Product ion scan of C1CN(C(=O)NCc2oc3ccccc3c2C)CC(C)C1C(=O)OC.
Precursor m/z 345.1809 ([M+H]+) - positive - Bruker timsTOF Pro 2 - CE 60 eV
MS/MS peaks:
strong (>30%): 145.066 115.055
medium (5-30%): 81.071 91.055 117.071 127.055 156.103 124.077 79.055 96.082 82.067
weak (<5%): 112.113 83.074 144.058 82.030 141.092
Collision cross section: 186.4
